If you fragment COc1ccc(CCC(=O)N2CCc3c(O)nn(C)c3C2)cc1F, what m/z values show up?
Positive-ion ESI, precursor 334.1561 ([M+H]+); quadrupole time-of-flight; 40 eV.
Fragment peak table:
Strong | 125.0714 [C6H9N2O+], 139.0559 [C8H8FO+], 154.0981
Medium | 82.0653 [C5H8N+], 96.0444 [C5H6NO+], 109.0764 [C6H9N2+], 124.0633 [C6H8N2O+], 137.0715 [C7H9N2O+], 152.0824 [C7H10N3O+], 153.0717 [C9H10FO+], 194.0925 [C9H12N3O2+], 334.1582 [C17H21FN3O3+]
Weak | 80.0494 [C5H6N+], 110.0601 [C6H8NO+], 111.0923 [C6H11N2+], 113.0716 [C5H9N2O+], 138.0664 [C6H8N3O+]
Collision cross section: 165.9
